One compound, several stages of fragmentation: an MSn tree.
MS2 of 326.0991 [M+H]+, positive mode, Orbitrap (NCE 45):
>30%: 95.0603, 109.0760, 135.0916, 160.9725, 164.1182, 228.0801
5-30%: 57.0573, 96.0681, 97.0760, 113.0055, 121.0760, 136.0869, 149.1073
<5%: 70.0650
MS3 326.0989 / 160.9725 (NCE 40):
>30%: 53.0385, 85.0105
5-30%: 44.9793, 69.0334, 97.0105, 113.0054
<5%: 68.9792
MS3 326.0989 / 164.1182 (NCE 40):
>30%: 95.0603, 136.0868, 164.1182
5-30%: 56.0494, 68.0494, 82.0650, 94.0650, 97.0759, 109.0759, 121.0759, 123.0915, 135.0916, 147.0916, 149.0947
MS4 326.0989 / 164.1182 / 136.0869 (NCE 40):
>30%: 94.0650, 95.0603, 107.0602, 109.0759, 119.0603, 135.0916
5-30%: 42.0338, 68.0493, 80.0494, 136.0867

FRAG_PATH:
C14H20N3O2S2+, minus C9H15N3 gives C5H5O2S2+
C14H20N3O2S2+, minus C5H6O2S2 gives C9H14N3+, minus C2H4 gives C7H10N3+
Q: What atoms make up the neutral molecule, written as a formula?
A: C14H19N3O2S2
Q: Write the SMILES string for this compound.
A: C1CCC(c2ccn(C)n2)CN1S(=O)(=O)c1ccc(C)s1
